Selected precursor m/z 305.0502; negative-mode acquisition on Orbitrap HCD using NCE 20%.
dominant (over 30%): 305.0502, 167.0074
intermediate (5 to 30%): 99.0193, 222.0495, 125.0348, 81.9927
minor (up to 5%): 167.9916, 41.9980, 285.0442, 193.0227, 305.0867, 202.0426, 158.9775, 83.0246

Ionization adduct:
[M-H]-
What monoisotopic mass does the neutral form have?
306.0587
Determine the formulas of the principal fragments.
222.0495 C10H9FN3S-; 167.0074 C7H4FN2S-; 99.0193 C3H3N2O2-
Empirical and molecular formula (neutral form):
C13H11FN4O2S
Structural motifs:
imide, urea, benzene ring, thiazole, aryl fluoride
What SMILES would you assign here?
O=C1CNC(=O)N1C1CN(c2nc3c(F)cccc3s2)C1
